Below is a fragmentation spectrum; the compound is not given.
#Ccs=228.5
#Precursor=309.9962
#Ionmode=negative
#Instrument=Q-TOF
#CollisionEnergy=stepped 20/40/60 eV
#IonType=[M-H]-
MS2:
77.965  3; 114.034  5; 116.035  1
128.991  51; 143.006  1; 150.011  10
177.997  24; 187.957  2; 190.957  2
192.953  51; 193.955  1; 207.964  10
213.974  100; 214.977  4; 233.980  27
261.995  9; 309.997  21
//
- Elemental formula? C10H11ClFNO5S
- Structure, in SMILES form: C(COC)(NS(=O)(=O)c1cccc(Cl)c1F)C(=O)O
- Compound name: 2-(3-chloro-2-fluorobenzenesulfonamido)-3-methoxypropanoic acid
